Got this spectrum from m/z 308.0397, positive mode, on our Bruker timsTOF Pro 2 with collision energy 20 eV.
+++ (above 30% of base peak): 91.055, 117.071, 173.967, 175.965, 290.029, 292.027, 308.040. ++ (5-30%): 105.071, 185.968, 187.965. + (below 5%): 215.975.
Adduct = [M+H]+
Neutral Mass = 307.0320
Precursor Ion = C13H15BrN3O+
Fragments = 290.029 C13H13BrN3+; 117.071 C9H9+; 91.055 C7H7+
Neutral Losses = H2O (water) to 290.029
Diagnostic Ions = 91.055 = benzyl/tropylium
Formula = C13H14BrN3O
Rdbe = 8
Groups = alcohol; benzene ring; pyrimidine; aryl bromide
Smiles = OCC(Cc1ccccc1)Nc1ncc(Br)cn1
